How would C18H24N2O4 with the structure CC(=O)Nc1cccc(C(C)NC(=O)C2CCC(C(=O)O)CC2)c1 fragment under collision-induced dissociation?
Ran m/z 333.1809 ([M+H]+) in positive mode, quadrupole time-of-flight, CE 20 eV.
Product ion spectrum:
strong (>30%): 162.0919 [C10H12NO+] 287.1762 [C17H23N2O2+]
medium (5-30%): 120.0805 [C8H10N+] 126.0914 [C7H12NO+] 172.0976 [C8H14NO3+]
